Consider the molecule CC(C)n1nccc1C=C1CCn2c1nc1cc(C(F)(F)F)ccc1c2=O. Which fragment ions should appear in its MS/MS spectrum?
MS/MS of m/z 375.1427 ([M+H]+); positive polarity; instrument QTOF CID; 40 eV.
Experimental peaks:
W [<5%]	82.054 119.061
M [5-30%]	252.051 [C12H7F3N2O+] 265.057 305.090
S [>30%]	81.046 253.059 [C12H8F3N2O+] 333.097 [C16H12F3N4O+]
Collision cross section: 193.4
